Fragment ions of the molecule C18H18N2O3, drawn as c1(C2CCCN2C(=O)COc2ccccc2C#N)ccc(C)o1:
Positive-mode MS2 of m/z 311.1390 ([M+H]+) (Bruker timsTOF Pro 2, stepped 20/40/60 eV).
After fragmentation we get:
Dominant [above 30% of base peak]: 135.081 [C9H11O+] 229.098 [C13H13N2O2+]
Intermediate [5-30%]: 70.066 [C4H8N+] 77.039 [C6H5+] 79.055 [C6H7+] 82.066 [C5H8N+] 91.055 [C7H7+] 102.034 [C7H4N+] 107.086 [C8H11+] 115.055 [C9H7+] 117.070 [C9H9+] 132.045 [C8H6NO+]
Minor [below 5%]: 93.070 [C7H9+] 104.050 [C7H6N+] 105.070 [C8H9+] 111.069 [C6H9NO+] 201.103 [C12H13N2O+] 311.139 [C18H19N2O3+]
